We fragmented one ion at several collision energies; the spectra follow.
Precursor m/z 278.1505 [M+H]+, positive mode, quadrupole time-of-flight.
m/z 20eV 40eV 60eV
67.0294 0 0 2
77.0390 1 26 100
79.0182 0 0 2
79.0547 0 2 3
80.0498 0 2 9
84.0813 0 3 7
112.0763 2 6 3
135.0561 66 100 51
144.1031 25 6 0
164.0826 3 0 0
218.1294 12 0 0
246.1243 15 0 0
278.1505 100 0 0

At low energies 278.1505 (C14H20N3O3+) dominates the spectrum; 77.0390 (C6H5+) does so at high energies.
fragments	246.1243 C13H16N3O2+; 218.1294 C12H16N3O+; 144.1031 C7H14NO2+; 135.0561 C7H7N2O+; 77.0390 C6H5+
formula	C14H19N3O3
smiles	COC(=O)C1CCN(C(=O)c2cc(C3CC3)[nH]n2)CC1
